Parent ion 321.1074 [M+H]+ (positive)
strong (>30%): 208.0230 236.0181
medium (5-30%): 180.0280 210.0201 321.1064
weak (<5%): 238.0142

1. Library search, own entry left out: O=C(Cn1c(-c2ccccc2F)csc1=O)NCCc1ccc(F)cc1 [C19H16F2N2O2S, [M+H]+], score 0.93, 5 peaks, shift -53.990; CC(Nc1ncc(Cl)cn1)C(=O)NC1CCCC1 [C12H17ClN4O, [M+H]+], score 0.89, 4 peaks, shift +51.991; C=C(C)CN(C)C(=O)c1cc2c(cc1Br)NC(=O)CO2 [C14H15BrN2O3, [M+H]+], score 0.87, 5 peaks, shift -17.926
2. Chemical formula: C16H17FN2O2S
3. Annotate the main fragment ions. 236.0181 C11H7FNO2S+, 208.0230 C10H7FNOS+, 180.0280 C9H7FNS+
4. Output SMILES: O=C(Cn1c(-c2ccccc2F)csc1=O)NCC1CCC1
5. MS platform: Bruker timsTOF Pro 2
6. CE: 20 eV
7. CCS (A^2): 170.1
